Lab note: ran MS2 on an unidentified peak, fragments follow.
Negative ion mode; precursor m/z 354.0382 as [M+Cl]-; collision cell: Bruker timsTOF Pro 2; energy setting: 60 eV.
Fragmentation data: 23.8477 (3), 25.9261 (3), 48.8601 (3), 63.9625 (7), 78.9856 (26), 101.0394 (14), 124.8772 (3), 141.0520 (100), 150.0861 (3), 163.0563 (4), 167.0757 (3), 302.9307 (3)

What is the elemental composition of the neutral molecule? C13H15F2NO4S. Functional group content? amide; alcohol; benzene ring; aryl fluoride. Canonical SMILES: Cc1cc(F)c(CC(=O)NC2CS(=O)(=O)CC2O)cc1F.
